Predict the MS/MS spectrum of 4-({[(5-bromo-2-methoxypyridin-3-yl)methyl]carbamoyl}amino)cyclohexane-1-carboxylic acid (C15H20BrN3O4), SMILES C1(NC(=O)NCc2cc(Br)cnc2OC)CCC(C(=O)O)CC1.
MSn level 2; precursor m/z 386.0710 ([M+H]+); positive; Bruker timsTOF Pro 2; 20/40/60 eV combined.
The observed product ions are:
81.070   12 [C6H9+]; 90.035   7 [C6H4N+]; 91.042   9 [C6H5N+]; 126.092   28 [C7H12NO+]; 144.102   24 [C7H14NO2+]; 169.960   62 [C6H5BrN+]; 171.976   15 [C6H7BrN+]; 187.970   7 [C6H7BrNO+]; 199.971   100 [C7H7BrNO+]; 216.998   33 [C7H10BrN2O+]; 386.072   15 [C15H21BrN3O4+]
CCS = 181.3
